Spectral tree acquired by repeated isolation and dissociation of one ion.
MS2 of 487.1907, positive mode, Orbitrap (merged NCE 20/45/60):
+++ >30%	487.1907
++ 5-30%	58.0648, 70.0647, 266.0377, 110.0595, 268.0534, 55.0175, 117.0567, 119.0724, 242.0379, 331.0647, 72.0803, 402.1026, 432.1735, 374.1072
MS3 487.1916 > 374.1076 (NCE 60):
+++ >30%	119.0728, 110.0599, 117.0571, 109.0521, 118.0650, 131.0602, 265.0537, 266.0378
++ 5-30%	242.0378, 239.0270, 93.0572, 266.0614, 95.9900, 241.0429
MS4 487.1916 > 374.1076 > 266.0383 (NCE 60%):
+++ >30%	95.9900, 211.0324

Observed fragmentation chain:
C26H27N6O2S+ -(C6H11NO)-> C20H16N5OS+ -(C6H8N2)-> C14H8N3OS+
Adduct: [M+H]+
Formula: C26H26N6O2S
Smiles: c1(N2CCN(C)CC2)ccc(Nc2nc(Oc3cccc(NC(=O)C=C)c3)c3sccc3n2)cc1
Name: Olmutinib
